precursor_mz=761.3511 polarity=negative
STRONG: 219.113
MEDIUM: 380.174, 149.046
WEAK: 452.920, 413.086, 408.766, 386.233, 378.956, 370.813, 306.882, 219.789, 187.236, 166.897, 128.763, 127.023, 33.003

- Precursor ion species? [2M-H]-
- Chemical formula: C20H23N5O3
- Formula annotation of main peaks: 380.174 C20H22N5O3-, 219.113 C12H15N2O2-, 149.046 C6H5N4O-
- Note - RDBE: 12
- Tentative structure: COc1ccc(C(=O)N2CCN(C(=O)Nc3cnc(C4CC4)nc3)CC2)cc1
- Instrument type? Bruker timsTOF Pro 2
- CE: 60 eV
- CCS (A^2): 283.6
